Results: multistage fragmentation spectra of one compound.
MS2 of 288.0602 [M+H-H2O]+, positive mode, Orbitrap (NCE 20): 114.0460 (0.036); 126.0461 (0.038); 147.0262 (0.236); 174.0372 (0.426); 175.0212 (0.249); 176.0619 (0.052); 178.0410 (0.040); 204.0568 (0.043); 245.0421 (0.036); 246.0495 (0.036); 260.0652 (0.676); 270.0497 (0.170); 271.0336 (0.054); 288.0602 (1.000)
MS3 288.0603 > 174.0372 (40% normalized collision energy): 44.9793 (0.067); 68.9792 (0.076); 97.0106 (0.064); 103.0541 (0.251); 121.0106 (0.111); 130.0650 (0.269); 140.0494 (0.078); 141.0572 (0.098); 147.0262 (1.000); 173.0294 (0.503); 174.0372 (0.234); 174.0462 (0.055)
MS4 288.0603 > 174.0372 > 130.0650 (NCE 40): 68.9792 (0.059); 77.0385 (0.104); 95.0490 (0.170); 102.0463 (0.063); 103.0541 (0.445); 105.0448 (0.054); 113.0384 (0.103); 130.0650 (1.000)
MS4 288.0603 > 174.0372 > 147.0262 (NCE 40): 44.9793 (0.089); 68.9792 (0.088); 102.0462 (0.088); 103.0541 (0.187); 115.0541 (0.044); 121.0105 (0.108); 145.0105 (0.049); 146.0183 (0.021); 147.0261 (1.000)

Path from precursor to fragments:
C14H11FN3OS+ -(C4H3FN2O)-> C10H8NS+ -(CS)-> C9H8N+
C14H11FN3OS+ -(C4H3FN2O)-> C10H8NS+ -(CHN)-> C9H7S+
{"formula": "C14H12FN3O2S", "smiles": "OC(CNc1ncc(F)cn1)(c1ccoc1)c1cccs1"}
